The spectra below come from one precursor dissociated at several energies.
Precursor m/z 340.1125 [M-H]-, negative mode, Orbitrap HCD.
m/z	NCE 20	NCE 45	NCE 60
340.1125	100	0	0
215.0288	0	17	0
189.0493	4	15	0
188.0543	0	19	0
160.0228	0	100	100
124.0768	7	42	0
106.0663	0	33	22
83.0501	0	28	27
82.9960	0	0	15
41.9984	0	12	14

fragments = 215.0288 C11H7N2OS-, 189.0493 C10H9N2S-, 160.0228 C9H6NS-, 124.0768 C7H10NO-, 106.0663 C7H8N-, 82.9960 C4H3S-, 41.9984 CNO-
formula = C18H19N3O2S
smiles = c1(-c2cccs2)ncccc1CNC(=O)CCc1c(C)noc1C
